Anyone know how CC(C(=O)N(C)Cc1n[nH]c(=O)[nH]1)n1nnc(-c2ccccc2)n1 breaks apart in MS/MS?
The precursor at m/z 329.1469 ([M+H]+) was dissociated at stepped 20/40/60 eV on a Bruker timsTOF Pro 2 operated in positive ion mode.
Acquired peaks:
Strong, >30%: 98.035, 139.062
Medium, 5-30%: 104.050, 166.085, 167.093, 180.088, 198.098, 204.113
Weak, <5%: 111.067, 112.051, 126.067, 145.077, 163.087, 183.088, 188.082, 203.105
Ion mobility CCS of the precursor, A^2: 173.6
